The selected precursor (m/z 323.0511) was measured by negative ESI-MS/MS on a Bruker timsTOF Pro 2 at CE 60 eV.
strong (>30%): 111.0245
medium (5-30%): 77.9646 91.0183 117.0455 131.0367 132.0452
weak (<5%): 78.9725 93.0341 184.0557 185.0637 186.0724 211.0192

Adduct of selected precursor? [M-H]-. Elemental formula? C14H13FN2O4S. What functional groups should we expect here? amide; sulfonamide; benzene ring; aryl fluoride. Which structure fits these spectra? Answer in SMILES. NS(=O)(=O)c1ccc(NC(=O)COc2ccc(F)cc2)cc1.
